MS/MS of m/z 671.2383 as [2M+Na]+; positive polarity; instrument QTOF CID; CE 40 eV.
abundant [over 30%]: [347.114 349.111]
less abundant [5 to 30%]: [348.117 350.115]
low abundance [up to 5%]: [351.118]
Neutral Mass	324.1241
Formula	C16H21ClN2O3
